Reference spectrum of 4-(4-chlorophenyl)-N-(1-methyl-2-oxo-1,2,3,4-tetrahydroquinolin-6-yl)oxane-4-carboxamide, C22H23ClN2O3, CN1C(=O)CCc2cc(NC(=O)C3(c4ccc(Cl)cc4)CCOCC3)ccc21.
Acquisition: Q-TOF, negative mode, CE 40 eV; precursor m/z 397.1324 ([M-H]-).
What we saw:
up to 5%: 193.0417
5 to 30%: 129.0702
over 30%: 159.0813 195.0585
Collision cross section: 203.6
